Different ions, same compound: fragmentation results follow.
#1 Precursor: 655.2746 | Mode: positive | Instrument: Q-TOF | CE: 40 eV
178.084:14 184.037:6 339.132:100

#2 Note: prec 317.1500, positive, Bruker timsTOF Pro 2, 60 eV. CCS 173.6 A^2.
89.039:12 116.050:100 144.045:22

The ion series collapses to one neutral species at 316.1427 from 655.2746 as [2M+Na]+; 316.1427 from 317.1500 as [M+H]+.
1. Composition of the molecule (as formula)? C17H20N2O4
2. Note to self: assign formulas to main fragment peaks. from the [2M+Na]+ precursor, 339.132 C17H20N2NaO4+; 178.084 C8H13NNaO2+
3. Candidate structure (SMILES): N(CCC(=O)O)(C(=O)c1ccc2[nH]ccc2c1)C1CCOCC1
